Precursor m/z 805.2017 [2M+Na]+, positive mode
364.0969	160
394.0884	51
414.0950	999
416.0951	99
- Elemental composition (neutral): C20H19F2NO3S
- Instrument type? Bruker timsTOF Pro 2
- Energy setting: 60 eV
- Collision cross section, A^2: 273.3
